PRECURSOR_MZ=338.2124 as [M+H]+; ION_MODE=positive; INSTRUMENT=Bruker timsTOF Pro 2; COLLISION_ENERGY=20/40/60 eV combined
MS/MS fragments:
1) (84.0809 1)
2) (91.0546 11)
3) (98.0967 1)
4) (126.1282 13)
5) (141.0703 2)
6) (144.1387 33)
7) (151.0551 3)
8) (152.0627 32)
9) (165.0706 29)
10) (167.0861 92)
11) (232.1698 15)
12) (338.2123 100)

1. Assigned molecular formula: C22H27NO2
2. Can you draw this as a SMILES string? CCCC1(CO)CCN(C(=O)C(c2ccccc2)c2ccccc2)C1
3. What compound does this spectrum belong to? 1-[3-(hydroxymethyl)-3-propylpyrrolidin-1-yl]-2,2-diphenylethan-1-one
